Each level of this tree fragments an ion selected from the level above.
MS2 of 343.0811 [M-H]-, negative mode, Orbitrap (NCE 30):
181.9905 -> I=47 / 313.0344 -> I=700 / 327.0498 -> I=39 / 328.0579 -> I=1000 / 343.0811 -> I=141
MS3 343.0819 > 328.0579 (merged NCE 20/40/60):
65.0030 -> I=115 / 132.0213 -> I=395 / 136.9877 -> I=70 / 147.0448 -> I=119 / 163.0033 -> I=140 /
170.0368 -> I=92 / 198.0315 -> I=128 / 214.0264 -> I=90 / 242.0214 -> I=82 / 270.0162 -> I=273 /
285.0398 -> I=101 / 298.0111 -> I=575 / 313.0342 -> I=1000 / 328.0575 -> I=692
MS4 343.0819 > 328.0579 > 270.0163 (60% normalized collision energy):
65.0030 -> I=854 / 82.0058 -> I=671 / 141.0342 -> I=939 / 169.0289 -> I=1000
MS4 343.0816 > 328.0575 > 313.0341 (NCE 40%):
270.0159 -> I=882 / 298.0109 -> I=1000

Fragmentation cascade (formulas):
C18H15O7- -(CH3)-> C17H12O7- -(C3H6O)-> C14H6O6-
C18H15O7- -(CH3)-> C17H12O7- -(CH3)-> C16H9O7-
Chemical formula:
C18H16O7
Chemical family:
Flavonoids / O-methylated flavonoids
Natural-product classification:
Shikimates and Phenylpropanoids / Flavonoids / Flavones
Chemical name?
Eupatilin
Compound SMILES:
COc1ccc(-c2cc(=O)c3c(O)c(OC)c(O)cc3o2)cc1OC
